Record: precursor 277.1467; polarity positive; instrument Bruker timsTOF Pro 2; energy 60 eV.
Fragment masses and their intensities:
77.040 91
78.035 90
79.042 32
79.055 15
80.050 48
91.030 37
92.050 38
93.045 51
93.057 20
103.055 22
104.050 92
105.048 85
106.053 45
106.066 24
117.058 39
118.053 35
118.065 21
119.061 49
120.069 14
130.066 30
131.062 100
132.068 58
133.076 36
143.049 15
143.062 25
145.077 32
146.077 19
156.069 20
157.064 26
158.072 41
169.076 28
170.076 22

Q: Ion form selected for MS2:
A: [M+H]+
Q: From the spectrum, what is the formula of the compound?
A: C14H17FN4O
Q: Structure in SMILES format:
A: c1(-n2cc(C)cn2)cccc(N2CCOC(CF)C2)n1
